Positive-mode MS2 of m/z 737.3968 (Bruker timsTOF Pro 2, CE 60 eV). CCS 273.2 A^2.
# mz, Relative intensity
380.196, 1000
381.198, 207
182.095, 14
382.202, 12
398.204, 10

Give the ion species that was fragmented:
[2M+Na]+
Identify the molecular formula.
C20H27N3O3
Please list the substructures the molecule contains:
amide; benzene ring
Compound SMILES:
CCc1noc(C2(NC(=O)c3cccc(C(C)(C)C)c3)CCOCC2)n1
